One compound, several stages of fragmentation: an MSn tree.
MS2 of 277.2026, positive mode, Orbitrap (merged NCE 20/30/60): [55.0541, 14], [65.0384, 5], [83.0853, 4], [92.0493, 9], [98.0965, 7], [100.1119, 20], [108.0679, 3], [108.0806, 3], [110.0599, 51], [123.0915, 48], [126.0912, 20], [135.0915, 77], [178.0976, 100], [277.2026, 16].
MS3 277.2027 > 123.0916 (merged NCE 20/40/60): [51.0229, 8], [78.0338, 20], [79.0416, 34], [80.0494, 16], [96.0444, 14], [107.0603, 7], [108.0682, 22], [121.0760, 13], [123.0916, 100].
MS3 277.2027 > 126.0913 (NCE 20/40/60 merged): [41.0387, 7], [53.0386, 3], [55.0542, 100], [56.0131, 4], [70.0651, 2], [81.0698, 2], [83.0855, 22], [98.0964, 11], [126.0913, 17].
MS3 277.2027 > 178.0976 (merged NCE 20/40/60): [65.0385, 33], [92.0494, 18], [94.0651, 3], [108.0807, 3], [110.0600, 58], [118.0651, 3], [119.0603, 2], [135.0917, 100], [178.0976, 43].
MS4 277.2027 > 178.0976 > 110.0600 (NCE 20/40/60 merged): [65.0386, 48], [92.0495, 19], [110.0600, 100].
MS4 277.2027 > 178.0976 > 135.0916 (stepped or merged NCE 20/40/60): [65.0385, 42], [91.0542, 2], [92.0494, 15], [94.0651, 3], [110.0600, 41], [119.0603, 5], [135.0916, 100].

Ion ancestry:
C15H25N4O+ -(C8H14N2O)-> C7H11N2+
C15H25N4O+ -(C8H13N3)-> C7H12NO+
C15H25N4O+ -(C6H13N)-> C9H12N3O+ -(C3H4N2)-> C6H8NO+
C15H25N4O+ -(C6H13N)-> C9H12N3O+ -(CHNO)-> C8H11N2+
1. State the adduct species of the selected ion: [M+H]+
2. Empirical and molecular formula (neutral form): C15H24N4O
3. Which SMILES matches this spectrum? CN(C)c1ncccc1CNC(=O)N1CCCCCC1
